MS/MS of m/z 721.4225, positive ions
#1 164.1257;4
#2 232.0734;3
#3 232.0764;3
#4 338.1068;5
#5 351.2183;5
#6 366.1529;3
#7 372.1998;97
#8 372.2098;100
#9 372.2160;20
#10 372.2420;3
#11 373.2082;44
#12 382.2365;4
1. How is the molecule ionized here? [2M+Na]+
2. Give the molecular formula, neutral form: C19H28FN3O2
3. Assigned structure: CC(C)Oc1ccc(CNC(=O)N2CCC3CCC(C2)N3C)cc1F
4. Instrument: Bruker timsTOF Pro 2
5. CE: 40 eV
6. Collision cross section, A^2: 263.4
